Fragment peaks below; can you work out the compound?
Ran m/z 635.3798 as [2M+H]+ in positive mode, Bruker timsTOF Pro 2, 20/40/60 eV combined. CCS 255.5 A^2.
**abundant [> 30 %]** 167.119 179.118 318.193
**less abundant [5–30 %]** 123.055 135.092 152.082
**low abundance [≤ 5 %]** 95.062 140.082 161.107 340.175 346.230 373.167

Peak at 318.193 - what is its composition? C16H24N5O2+. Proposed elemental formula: C16H23N5O2. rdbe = 8. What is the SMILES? [nH]1nc(C(=O)NCC2CCCOC2c2cnn(C)c2)c(C)c1C.
